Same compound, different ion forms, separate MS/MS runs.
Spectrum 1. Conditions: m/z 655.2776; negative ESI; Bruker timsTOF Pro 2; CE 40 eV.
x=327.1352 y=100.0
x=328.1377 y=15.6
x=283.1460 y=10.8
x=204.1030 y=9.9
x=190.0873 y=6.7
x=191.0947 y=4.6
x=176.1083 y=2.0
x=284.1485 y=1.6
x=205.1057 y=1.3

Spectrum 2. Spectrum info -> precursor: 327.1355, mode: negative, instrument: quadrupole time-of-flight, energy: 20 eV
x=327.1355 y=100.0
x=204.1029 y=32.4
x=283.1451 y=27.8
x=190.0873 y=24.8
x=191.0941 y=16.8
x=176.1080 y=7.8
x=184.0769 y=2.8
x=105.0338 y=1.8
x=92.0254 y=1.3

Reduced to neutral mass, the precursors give 328.1424 from 655.2776 as [2M-H]-; 328.1428 from 327.1355 as [M-H]-.
Chemical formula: C18H20N2O4. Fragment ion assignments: from the [M-H]- precursor, 283.1451 C17H19N2O2-, 204.1029 C12H14NO2-, 191.0941 C11H13NO2-, 190.0873 C11H12NO2-, 176.1080 C11H14NO-. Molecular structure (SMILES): CCCC(NC(=O)c1cccc(OCc2cccnc2)c1)C(=O)O. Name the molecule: 2-({3-[(pyridin-3-yl)methoxy]phenyl}formamido)pentanoic acid.
